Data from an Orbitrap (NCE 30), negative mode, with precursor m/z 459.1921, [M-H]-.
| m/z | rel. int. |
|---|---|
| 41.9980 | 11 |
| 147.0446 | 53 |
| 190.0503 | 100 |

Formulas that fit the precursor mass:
C19H38ClO8P (+0.2 ppm), C23H32F3O4P (+0.8 ppm), C27H28N2O5 (-1.0 ppm), C33H26F2 (-1.9 ppm); 101 CHNOPSFCl formulas within 5 ppm
Provide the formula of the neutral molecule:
C27H28N2O5
Major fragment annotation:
190.0503 C10H8NO3-, 147.0446 C9H7O2-, 41.9980 CNO-
Marker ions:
41.9980 = cyanate
Proposed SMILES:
COc1cc2c(cc1OC)C(c1ccccc1)N(C(=O)NC(Cc1ccccc1)C(=O)O)CC2
